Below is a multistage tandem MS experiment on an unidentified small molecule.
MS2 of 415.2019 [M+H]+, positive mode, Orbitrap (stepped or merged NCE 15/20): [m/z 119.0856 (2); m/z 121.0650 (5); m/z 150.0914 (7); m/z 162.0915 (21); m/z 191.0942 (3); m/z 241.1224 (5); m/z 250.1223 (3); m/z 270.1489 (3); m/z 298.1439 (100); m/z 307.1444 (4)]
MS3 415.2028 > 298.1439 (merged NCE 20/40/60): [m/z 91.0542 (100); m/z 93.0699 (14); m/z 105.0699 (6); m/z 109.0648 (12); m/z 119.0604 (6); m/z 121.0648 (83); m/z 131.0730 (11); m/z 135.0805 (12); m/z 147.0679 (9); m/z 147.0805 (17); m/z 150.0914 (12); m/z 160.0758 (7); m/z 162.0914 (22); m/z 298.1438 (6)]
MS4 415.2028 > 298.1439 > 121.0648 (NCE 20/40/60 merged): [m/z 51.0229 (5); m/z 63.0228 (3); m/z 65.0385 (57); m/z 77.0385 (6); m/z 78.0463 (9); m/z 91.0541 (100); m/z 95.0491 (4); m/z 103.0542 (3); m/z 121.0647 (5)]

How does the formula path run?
C26H27N2O3+ -(C8H7N)-> C18H20NO3+ -(C10H11NO2)-> C8H9O+
formula: C26H26N2O3
smiles: COc1ccc(C(CNC(=O)COc2ccccc2C)c2c[nH]c3ccccc23)cc1
